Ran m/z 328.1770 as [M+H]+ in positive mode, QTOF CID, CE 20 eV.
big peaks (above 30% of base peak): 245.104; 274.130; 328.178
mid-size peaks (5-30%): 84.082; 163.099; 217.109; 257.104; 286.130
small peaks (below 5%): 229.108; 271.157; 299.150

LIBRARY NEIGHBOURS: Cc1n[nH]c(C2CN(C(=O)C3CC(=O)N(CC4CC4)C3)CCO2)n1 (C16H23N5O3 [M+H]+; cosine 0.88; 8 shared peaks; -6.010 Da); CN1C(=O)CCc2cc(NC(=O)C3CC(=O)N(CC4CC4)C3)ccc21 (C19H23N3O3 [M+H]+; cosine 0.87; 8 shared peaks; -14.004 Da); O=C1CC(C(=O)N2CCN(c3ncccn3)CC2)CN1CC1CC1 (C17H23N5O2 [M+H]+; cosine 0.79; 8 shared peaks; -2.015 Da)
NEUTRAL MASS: 327.1695
CANDIDATE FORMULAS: C9H23ClFN9O (-0.3 ppm), C17H21N5O2 (+0.6 ppm), C16H25NO6 (+4.7 ppm); 28 CHNOPSFCl formulas within 10 ppm
FORMULA: C17H21N5O2
FRAGMENTS: 286.130 C14H16N5O2+, 274.130 C13H16N5O2+, 257.104 C13H13N4O2+, 245.104 C12H13N4O2+, 217.109 C11H13N4O+
GROUPS: amide; lactam; pyridine; pyrazole
SMILES: Cc1nn(C)c2ncc(NC(=O)C3CC(=O)N(CC4CC4)C3)cc12
